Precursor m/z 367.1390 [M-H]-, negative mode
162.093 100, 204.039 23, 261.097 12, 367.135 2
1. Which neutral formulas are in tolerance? C17H19F3N4O2 (+0.7 ppm), C13H21N8O3P (-3.1 ppm), C14H21ClN8O2 (-3.6 ppm), C9H24ClF3N8S (-6.1 ppm), C16H29FO4S2 (-7.8 ppm); 86 CHNOPSFCl formulas within 10 ppm
2. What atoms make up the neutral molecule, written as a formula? C17H19F3N4O2
3. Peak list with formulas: 261.097 C10H12F3N4O-, 204.039 C7H5F3N3O-, 162.093 C10H12NO-
4. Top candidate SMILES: CC1CN(C(=O)NCc2cn(C)nc2C(F)(F)F)Cc2ccccc2O1
5. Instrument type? Bruker timsTOF Pro 2
6. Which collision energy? 20 eV
7. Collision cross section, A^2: 180.8
